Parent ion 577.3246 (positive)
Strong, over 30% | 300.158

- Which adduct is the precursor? [2M+Na]+
- Composition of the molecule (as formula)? C16H23NO3
- Peak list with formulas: 300.158 C16H23NNaO3+
- MS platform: Bruker timsTOF Pro 2
- Which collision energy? 40 eV
- CCS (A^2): 244.2
